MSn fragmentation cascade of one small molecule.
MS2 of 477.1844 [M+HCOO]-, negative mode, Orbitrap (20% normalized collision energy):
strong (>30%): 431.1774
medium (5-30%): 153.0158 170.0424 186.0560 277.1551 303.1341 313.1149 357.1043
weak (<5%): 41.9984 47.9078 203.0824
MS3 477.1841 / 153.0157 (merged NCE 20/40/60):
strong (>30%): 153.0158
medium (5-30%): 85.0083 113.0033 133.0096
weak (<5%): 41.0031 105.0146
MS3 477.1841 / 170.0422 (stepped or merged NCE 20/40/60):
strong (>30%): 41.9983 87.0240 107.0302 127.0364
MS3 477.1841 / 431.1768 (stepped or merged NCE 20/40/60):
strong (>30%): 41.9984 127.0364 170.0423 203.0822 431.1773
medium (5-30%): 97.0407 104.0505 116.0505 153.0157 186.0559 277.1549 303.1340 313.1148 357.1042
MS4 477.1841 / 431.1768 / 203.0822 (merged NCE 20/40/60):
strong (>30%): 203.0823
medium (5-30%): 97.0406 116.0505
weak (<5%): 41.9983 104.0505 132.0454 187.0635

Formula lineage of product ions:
C24H27F2N2O6-, minus C16H24N2O5 gives C8H3F2O-
C24H27F2N2O6-, minus C16H21NO5 gives C8H6F2NO-
C24H27F2N2O6-, minus CH2O2 gives C23H25F2N2O4-, minus C12H14F2O2 gives C11H11N2O2-
Formula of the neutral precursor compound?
C23H26F2N2O4
What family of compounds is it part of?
Carboxylic acids and derivatives / Amino acids, peptides, and analogues
Inferred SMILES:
CC(NC(=O)Cc1cc(F)cc(F)c1)C(=O)NC(C(=O)OC(C)(C)C)c1ccccc1
Compound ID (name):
dapt
